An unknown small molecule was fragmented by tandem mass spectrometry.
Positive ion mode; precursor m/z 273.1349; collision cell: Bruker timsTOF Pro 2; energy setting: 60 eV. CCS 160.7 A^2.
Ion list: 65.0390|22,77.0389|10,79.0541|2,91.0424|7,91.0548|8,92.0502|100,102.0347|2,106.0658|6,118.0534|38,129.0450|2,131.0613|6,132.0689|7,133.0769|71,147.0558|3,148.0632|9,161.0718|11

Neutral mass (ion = [M+H]+): 273.1349 - 1.0073 = 272.1276 Da.
Accurate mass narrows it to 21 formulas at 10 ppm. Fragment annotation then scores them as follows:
C14H16N4O2 +1.1 ppm, 96%
C11H17FN4O3 -3.1 ppm, 89%
C9H17ClN8 +4.2 ppm, 92%
C12H21N2O3P -5.0 ppm, 88%
C14H16N4O2 (+1.1 ppm, RDBE 9) gives the best fit to the product ions.
Given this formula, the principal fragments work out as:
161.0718 C9H9N2O+, loss of C5H8N2O
148.0632 C8H8N2O+, loss of C6H9N2O
133.0769 C8H9N2+, loss of C6H8N2O2
132.0689 C8H8N2+, loss of C6H9N2O2
131.0613 C8H7N2+, loss of C6H10N2O2
118.0534 C7H6N2+, loss of C7H11N2O2
77.0389 C6H5+, loss of C8H12N4O2; phenyl
Fragment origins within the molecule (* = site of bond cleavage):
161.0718 *Cn1c(=O)n(C)c2ccccc21
148.0632 *n1c(=O)n(C)c2ccccc21
The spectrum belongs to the C14H16N4O2 compound CC(C)c1nc(Cn2c(=O)n(C)c3ccccc32)no1.
